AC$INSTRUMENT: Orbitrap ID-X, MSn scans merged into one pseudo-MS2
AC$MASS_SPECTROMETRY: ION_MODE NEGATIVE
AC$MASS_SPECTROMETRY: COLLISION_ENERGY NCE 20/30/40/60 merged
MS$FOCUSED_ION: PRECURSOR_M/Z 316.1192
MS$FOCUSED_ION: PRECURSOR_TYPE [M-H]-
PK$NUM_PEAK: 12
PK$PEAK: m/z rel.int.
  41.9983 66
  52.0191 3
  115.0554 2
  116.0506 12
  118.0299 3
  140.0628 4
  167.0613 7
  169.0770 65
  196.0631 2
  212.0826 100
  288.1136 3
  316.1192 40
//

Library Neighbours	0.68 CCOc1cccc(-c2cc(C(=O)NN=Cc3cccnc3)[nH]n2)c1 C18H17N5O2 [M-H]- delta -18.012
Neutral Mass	317.1277
Formula	C18H15N5O
Diagnostic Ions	41.9983 = cyanate
Groups	amide; benzene ring; pyridine; pyrazole
Smiles	c12ccccc1CCc1c-2n[nH]c1C(=O)NN=Cc1cccnc1
Name	N'-(3-pyridinylmethylene)-4,5-dihydro-1H-benzo[g]indazole-3-carbohydrazide
